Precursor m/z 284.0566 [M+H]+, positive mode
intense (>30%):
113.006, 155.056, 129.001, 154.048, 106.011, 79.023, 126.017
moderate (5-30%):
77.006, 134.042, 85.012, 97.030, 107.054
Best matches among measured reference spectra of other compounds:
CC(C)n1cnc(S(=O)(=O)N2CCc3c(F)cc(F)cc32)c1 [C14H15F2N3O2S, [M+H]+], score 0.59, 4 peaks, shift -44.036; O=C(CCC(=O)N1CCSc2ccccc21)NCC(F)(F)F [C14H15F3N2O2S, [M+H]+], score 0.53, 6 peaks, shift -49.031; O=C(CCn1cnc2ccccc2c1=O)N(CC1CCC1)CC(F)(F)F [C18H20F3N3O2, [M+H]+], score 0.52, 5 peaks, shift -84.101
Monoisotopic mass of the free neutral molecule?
283.0490
Which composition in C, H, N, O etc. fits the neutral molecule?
C10H12F3NO3S
Label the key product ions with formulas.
154.048 C5H7F3NO+, 134.042 C5H6F2NO+, 126.017 C3H3F3NO+, 106.011 C3H2F2NO+, 77.006 C2H5OS+
Translate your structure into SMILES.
Cc1occc1S(=O)C(C)C(=O)NCC(F)(F)F
MS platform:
Bruker timsTOF Pro 2
CE:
40 eV
Collision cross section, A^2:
151.5
